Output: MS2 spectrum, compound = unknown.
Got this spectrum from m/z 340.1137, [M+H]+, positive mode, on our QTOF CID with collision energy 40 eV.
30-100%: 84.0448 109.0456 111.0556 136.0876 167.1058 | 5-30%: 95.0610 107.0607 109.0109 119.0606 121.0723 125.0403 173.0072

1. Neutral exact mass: 339.1053
2. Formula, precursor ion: C15H19FN3O3S+
3. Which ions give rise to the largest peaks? 173.0072 C7H6FO2S+; 111.0556 C5H7N2O+; 109.0456 C7H6F+; 109.0109 C6H5S+; 84.0448 C4H6NO+
4. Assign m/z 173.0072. C7H6FO2S+
5. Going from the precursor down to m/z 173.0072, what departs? C8H13N3O
6. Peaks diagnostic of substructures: 109.0456 = fluorobenzyl
7. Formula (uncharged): C15H18FN3O3S
8. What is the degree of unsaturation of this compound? 8
9. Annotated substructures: sulfonamide, benzene ring, pyrazole, aryl fluoride
10. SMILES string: Cc1cccc(S(=O)(=O)NC2CCOC2c2cnn(C)c2)c1F
11. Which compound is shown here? 2-fluoro-3-methyl-N-[(2R,3S)-2-(1-methyl-1H-pyrazol-4-yl)oxolan-3-yl]benzene-1-sulfonamide
